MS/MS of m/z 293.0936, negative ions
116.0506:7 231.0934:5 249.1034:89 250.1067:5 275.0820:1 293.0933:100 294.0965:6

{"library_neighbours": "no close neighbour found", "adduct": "[M-H]-", "candidate_formulas": "C17H14N2O3 (+1.5 ppm), C12H23ClN2S2 (+6.0 ppm), C17H14F4 (-7.8 ppm); 40 CHNOPSFCl formulas within 10 ppm", "formula": "C17H14N2O3", "precursor_ion": "C17H13N2O3-", "fragments": "249.1034 C16H13N2O-; 231.0934 C16H11N2-; 116.0506 C8H6N-", "groups": "carboxylic acid; amide; benzene ring; indole", "smiles": "Cc1ccc(C(=O)O)cc1NC(=O)c1cccc2cc[nH]c12", "instrument": "Bruker timsTOF Pro 2", "collision_energy": "20 eV", "ccs": "166.3"}
